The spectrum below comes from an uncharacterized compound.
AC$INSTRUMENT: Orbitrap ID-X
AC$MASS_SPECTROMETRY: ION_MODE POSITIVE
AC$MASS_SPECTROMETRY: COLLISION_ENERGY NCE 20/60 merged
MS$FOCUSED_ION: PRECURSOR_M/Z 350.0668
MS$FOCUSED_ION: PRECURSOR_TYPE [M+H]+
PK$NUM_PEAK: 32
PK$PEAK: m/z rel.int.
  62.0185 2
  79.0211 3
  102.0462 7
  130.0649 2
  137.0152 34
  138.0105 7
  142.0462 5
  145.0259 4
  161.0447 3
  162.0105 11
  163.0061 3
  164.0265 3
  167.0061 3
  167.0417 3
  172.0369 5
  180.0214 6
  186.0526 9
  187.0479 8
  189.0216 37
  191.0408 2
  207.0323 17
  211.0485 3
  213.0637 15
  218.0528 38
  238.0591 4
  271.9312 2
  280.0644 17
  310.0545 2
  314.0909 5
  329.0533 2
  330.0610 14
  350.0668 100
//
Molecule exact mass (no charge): 349.0594
Best-matching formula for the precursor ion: C17H12ClF3N3+
Major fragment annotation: 280.0644 C16H11ClN3+, 218.0528 C11H6F2N3+, 189.0216 C10H6ClN2+
Suggest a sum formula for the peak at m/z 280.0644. C16H11ClN3+
Proposed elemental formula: C17H11ClF3N3
Unsaturation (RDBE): 12
Structure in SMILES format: FC(F)(F)c1ccc(Nc2nccc(-c3cccc(Cl)c3)n2)cc1
